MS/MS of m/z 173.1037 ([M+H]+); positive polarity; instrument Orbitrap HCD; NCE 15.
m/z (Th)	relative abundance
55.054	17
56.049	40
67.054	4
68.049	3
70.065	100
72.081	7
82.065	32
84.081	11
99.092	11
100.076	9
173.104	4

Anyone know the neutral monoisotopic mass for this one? 172.0960
Elemental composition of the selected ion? C6H13N4O2+
Key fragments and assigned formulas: 100.076 C5H10NO+, 84.081 C5H10N+, 82.065 C5H8N+, 72.081 C4H10N+, 70.065 C4H8N+, 67.054 C5H7+, 56.049 C3H6N+, 55.054 C4H7+
Suggest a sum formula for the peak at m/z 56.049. C3H6N+
Proposed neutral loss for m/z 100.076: CH3N3O
Give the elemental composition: C6H12N4O2
Double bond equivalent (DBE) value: 3
Functional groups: carboxylic acid; primary amine
Elucidated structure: [N-]=[N+]=NCCCCC(N)C(=O)O
Best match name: azidonorleucine
